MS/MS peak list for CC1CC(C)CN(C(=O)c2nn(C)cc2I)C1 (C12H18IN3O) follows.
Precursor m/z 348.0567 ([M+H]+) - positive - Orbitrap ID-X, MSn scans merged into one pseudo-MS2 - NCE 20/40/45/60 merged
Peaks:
234.9364|100.0 348.0566|37.3 80.0368|19.9 108.0317|14.2 53.0259|5.7
42.0338|5.3 162.0774|5.1 43.0291|4.6 52.0181|4.0 198.9866|3.0
202.1087|2.5 82.0524|2.4
